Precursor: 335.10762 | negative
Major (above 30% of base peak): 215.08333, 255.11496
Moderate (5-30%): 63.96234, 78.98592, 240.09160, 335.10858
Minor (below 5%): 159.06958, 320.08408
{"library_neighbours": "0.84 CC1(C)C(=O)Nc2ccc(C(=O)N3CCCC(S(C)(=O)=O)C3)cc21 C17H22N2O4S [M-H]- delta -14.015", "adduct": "[M-H]-", "candidate_formulas": "C16H20N2O4S (+1.5 ppm), C8H20Cl2F2N8 (-2.1 ppm), C14H22F2N2OS2 (+2.2 ppm), C13H18F6O3 (-3.3 ppm); 40 CHNOPSFCl formulas within 5 ppm", "formula": "C16H20N2O4S", "fragments": "255.11496 C15H15N2O2-, 240.09160 C14H12N2O2-, 215.08333 C12H11N2O2-, 78.98592 CH3O2S-, 63.96234 O2S-", "smiles": "CC1(C)C(=O)Nc2ccc(C(=O)N3CCC(S(C)(=O)=O)C3)cc21", "instrument": "Orbitrap ID-X", "collision_energy": "NCE 45%"}
